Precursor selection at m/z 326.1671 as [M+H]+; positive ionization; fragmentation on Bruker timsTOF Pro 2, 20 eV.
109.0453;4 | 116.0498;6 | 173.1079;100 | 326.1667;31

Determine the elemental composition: C19H20FN3O. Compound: 2-{[(3-cyanophenyl)methyl](ethyl)amino}-N-[(4-fluorophenyl)methyl]acetamide. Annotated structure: CCN(CC(=O)NCc1ccc(F)cc1)Cc1cccc(C#N)c1.
